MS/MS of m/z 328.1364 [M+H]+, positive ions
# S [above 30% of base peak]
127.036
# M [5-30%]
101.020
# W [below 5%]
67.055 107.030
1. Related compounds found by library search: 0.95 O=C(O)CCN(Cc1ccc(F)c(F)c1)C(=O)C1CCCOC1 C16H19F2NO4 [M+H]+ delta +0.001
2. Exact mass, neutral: 327.1282
3. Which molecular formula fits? C16H19F2NO4
4. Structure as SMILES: O=C(O)CCN(Cc1cccc(F)c1F)C(=O)C1CCCOC1
5. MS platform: Bruker timsTOF Pro 2
6. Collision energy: 60 eV
7. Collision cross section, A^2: 167.1
